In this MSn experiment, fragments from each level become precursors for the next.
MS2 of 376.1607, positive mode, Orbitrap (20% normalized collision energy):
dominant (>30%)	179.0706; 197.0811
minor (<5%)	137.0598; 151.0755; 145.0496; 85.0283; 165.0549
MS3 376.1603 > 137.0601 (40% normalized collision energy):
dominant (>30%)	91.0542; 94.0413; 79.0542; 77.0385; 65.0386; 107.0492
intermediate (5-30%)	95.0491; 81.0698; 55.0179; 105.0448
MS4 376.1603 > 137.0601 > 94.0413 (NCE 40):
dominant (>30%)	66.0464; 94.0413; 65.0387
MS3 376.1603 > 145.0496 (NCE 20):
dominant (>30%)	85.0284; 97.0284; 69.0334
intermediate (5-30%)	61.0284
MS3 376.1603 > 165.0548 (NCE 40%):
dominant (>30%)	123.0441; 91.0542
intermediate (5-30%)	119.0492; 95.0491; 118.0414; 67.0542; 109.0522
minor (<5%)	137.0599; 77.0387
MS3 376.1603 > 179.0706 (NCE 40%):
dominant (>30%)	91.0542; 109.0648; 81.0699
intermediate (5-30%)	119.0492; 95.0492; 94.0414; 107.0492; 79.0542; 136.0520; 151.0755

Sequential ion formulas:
C16H26NO9+ -(C8H17NO7)-> C8H9O2+ -(C2H3O)-> C6H6O+
C16H26NO9+ -(C10H17NO5)-> C6H9O4+
C16H26NO9+ -(C7H17NO6)-> C9H9O3+
C16H26NO9+ -(C6H15NO6)-> C10H11O3+
{"adduct": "[M+NH4]+", "formula": "C16H22O9", "smiles": "COc1c(CCC(=O)O)cccc1OC1OC(CO)C(O)C(O)C1O"}
